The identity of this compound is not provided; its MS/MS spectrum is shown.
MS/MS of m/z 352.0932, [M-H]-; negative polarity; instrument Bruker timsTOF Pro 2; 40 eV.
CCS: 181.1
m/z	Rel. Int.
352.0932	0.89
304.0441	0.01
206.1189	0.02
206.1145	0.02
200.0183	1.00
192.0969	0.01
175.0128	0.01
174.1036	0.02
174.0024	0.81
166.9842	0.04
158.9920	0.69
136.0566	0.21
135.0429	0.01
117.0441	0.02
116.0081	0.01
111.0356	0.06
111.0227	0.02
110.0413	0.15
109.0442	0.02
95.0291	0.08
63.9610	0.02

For [M-H]- the neutral molecule weighs 352.0932 + 1.0073 = 353.1005.
Of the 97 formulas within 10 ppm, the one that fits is C16H17F2N3O2S (-1.4 ppm, RDBE 9).
Diagnostic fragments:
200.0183 C8H7FNO2S-, loss of C8H9FN2
166.9842 C7H2FNOS-, loss of C9H14FN2O
158.9920 C6H4FO2S-, loss of C10H12FN3
136.0566 C8H7FN-, loss of C8H9FN2O2S
111.0356 C5H4FN2-, loss of C11H12FNO2S
110.0413 C6H5FN-, loss of C10H11FN2O2S
Bond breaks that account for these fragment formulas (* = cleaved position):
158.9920 *S(=O)(=O)c1ccc(F)cc1
111.0356 *N(*)c1ncccc1F
All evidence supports C16H17F2N3O2S with the connectivity O=S(=O)(NC1CCN(c2ncccc2F)CC1)c1ccc(F)cc1.
